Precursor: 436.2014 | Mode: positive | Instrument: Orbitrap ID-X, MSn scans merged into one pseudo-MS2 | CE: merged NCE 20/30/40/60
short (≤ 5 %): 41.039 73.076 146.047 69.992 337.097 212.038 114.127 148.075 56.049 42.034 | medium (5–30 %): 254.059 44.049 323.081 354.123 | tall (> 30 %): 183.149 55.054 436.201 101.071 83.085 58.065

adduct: [M+H]+
candidate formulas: C20H29N5O4S (+0.2 ppm), C15H36Cl2N5O3P (+1.9 ppm), C13H23F6N9O (+2.6 ppm), C17H27F6N3O3 (-3.5 ppm); 70 CHNOPSFCl formulas within 5 ppm
formula: C20H29N5O4S
groups: amide, tertiary amine, sulfonamide, benzene ring
name: N-{2-[CYCLOHEXYL(METHYL)AMINO]ETHYL}-5-[4-(DIMETHYLSULFAMOYL)PHENYL]-1,3,4-OXADIAZOLE-2-CARBOXAMIDE
smiles: CN(CCNC(=O)c1nnc(-c2ccc(S(=O)(=O)N(C)C)cc2)o1)C1CCCCC1
